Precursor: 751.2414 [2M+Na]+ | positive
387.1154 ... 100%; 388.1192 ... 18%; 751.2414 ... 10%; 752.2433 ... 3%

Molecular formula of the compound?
C16H15F3N6O
MS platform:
Bruker timsTOF Pro 2
Collision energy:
20 eV
CCS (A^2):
241.1
